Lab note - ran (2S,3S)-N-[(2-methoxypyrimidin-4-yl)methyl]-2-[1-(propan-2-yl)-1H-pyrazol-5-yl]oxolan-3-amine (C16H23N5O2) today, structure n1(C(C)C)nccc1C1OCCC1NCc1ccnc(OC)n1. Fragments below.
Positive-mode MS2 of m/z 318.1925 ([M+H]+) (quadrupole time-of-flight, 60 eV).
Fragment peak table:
ABUNDANT, >30%: 81.0455 [C4H5N2+]; 95.0610 [C5H7N2+]; 106.0536 [C6H6N2+]; 121.0765 [C7H9N2+]; 134.0717 [C7H8N3+]
LESS ABUNDANT, 5-30%: 95.0240 [C4H3N2O+]; 107.0610 [C6H7N2+]; 109.0400 [C5H5N2O+]; 109.0767 [C6H9N2+]; 111.0559 [C5H7N2O+]; 124.0638; 148.0879 [C8H10N3+]
